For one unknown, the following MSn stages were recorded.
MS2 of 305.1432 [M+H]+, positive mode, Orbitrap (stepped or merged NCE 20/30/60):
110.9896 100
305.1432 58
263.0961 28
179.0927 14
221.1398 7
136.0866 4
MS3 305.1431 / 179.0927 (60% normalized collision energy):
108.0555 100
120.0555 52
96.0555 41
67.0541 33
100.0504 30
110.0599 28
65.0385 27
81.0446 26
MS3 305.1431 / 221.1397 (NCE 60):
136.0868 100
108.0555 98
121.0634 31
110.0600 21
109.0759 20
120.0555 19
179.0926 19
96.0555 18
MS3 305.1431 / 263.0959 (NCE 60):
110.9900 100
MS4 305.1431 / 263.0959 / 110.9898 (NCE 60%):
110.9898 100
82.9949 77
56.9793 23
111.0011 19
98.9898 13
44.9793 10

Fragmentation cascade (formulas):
C15H21N4OS+, minus C7H10S gives C8H11N4O+
C15H21N4OS+, minus C4H4S gives C11H17N4O+
C15H21N4OS+, minus C3H6 gives C12H15N4OS+, minus C7H12N4 gives C5H3OS+
- Molecular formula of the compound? C15H20N4OS
- 2D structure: CC(C)n1cnnc1C1CCN(C(=O)c2cccs2)CC1
- Record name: 4-[4-(PROPAN-2-YL)-4H-1,2,4-TRIAZOL-3-YL]-1-(THIOPHENE-2-CARBONYL)PIPERIDINE
